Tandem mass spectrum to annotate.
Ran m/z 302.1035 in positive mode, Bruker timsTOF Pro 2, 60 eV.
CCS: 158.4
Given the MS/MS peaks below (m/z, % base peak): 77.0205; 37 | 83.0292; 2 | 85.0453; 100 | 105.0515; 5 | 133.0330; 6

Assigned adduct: [M+H]+. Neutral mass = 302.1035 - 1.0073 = 301.0962 Da.
Of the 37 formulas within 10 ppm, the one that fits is C11H18F3NO3S (+0.9 ppm, RDBE 2).
Observed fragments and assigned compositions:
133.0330 C5H9O2S+, loss of C6H10F3NO
105.0515 C5H7F2+, loss of C6H12FNO3S
85.0453 C5H6F+, loss of C6H13F2NO3S
77.0205 C3H3F2+, loss of C8H16FNO3S
Hence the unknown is CC1(NC(=O)CC(C)(C)C(F)(F)F)CCS(=O)(=O)C1, corresponding to C11H18F3NO3S.
